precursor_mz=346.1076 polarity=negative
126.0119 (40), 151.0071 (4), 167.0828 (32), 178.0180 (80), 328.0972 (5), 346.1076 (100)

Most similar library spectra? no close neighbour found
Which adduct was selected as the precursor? [M-H]-
Identify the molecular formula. C16H18ClN5O2
Major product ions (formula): 328.0972 C16H15ClN5O-, 178.0180 C8H5ClN3-, 167.0828 C8H11N2O2-
Substructure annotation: amide; benzene ring; aryl chloride
Give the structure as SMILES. NC(=O)C1(NC(=O)c2cnn(-c3ccc(Cl)cc3)n2)CCCCC1
Instrument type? Orbitrap ID-X
CE: NCE 20%
